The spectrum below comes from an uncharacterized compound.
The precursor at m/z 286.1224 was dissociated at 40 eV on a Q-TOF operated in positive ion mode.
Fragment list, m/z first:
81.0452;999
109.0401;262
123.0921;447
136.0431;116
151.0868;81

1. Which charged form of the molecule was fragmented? [M+H]+
2. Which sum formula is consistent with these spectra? C12H19N3O3S
3. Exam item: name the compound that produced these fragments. 1-(3-methanesulfonylazetidin-1-yl)-2-[1-(propan-2-yl)-1H-pyrazol-3-yl]ethan-1-one
4. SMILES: CC(C)n1ccc(CC(=O)N2CC(S(C)(=O)=O)C2)n1
